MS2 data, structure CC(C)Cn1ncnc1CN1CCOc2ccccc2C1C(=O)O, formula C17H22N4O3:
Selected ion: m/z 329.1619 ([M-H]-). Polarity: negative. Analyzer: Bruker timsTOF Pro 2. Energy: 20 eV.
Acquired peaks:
82.0417: 100
97.0775: 5
138.1038: 61
179.1301: 4
285.1746: 11
CCS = 176.7
